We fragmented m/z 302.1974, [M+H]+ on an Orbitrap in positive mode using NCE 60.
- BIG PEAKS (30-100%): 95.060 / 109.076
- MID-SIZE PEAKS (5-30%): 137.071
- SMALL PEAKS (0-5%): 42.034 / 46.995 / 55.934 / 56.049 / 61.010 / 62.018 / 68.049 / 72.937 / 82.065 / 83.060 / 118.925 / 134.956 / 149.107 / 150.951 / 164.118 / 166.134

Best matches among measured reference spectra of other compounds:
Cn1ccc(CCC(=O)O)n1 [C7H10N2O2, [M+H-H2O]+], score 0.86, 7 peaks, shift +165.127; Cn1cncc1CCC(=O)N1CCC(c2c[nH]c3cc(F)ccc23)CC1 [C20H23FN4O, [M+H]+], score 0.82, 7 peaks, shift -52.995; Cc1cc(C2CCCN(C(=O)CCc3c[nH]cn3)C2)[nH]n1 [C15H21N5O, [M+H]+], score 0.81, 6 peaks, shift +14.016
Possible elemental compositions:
C16H23N5O (-0.5 ppm), C8H25ClFN9 (-1.4 ppm), C11H23F4N5 (+3.9 ppm), C15H27NO5 (+4.0 ppm); 6 CHNOPSFCl formulas within 5 ppm
Neutral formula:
C16H23N5O
From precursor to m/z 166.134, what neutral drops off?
C7H8N2O
SMILES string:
[nH]1nc(C2CCN(C(=O)CCc3ccn(C)n3)CC2)cc1C
